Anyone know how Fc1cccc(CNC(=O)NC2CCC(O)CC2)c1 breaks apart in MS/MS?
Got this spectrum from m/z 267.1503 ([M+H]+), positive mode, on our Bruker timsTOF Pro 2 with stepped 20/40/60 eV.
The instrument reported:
Major (30-100%): 109.0460 [C7H6F+], 169.0781 [C8H10FN2O+], 267.1512 [C14H20FN2O2+]
Moderate (5-30%): 81.0712 [C6H9+], 83.0306, 98.0976 [C6H12N+], 126.0723 [C7H9FN+]
Minor (0-5%): 79.0559, 249.1403 [C14H18FN2O+]
CCS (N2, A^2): 163.6
